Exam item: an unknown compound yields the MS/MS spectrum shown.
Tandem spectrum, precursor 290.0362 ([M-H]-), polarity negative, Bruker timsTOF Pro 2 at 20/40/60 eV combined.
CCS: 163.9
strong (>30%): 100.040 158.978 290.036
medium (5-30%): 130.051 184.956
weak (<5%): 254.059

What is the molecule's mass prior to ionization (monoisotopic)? 291.0429
m/z 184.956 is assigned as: C8H3Cl2O-
MolecularFormula: C12H15Cl2NO3
Degree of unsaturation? 5
Contained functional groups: amide; alcohol; benzene ring; aryl chloride
Structure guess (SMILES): c1cc(Cl)c(Cl)c(CC(=O)NC(C)(CO)CO)c1
